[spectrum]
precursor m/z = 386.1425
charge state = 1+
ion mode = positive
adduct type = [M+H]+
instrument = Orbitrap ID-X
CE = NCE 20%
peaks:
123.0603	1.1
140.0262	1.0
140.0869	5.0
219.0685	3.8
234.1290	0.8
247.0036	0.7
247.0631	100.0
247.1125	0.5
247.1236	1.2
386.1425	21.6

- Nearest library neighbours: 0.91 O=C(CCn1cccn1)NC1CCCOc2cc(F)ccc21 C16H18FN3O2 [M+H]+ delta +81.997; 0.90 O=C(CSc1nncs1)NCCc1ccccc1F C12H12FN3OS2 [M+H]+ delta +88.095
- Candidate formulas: C13H22ClF6N3O (-0.9 ppm), C21H21ClFN3O (-1.3 ppm), C16H24ClN5O2S (+3.4 ppm), C17H22F2N3O3P (-3.8 ppm); 55 CHNOPSFCl formulas within 5 ppm
- Neutral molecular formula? C21H21ClFN3O
- Which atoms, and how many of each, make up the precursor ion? C21H22ClFN3O+
- Top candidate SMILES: N#Cc1cc(Cl)ccc1N1CCC(C(=O)NCCc2ccccc2F)CC1
